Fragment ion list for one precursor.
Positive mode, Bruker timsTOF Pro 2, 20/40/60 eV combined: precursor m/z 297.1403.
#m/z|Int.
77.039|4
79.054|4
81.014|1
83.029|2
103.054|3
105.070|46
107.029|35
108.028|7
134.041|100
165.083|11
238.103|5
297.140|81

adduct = [M+H]+
formula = C18H17FN2O
smiles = Cc1ccc(CC(=O)N(C)Cc2cc(C#N)ccc2F)cc1
